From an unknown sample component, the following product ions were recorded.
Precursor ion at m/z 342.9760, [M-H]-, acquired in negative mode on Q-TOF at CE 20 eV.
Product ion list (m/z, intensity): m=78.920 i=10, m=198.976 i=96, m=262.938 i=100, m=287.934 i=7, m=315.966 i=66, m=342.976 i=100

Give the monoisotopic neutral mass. 343.9830
Formula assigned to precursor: C12H12BrN2O3S-
Assign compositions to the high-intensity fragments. 315.966 C11H11BrNO3S-, 287.934 C9H7BrNO3S-, 262.938 C8H8BrO3S-, 198.976 C8H8BrO-, 78.920 Br-
Annotation, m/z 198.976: C8H8BrO-
From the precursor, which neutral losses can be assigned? CHN (hydrogen cyanide) to 315.966
Peaks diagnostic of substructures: 78.920 = bromide
What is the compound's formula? C12H13BrN2O3S
Rings/DBs: 7
Substructures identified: methoxy, nitrile, sulfonamide, benzene ring, aryl bromide
Can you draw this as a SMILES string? COc1ccc(Br)c(CS(=O)(=O)NC2(C#N)CC2)c1
